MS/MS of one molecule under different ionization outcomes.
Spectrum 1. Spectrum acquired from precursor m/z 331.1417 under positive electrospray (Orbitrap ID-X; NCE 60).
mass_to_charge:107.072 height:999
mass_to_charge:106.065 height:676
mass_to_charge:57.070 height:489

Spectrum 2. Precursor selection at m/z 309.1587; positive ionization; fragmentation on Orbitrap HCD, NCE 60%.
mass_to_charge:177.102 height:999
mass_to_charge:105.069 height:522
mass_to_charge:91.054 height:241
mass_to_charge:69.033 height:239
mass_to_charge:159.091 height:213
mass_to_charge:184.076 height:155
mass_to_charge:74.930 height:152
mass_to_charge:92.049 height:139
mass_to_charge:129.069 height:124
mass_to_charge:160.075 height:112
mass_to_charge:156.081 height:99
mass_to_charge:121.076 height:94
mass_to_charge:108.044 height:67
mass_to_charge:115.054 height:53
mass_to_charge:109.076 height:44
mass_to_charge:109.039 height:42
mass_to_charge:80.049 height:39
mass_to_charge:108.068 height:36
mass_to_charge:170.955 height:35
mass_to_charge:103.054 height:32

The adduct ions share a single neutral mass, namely 308.1525 from 331.1417 as [M+Na]+; 308.1514 from 309.1587 as [M+H]+.
FORMULA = C19H20N2O2
FRAGMENTS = from the [M+Na]+ precursor, 107.072 C7H9N+, 106.065 C7H8N+, 57.070 C4H9+
SMILES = O=C(CCc1ccccc1)Nc1cccc(N2CCCC2=O)c1
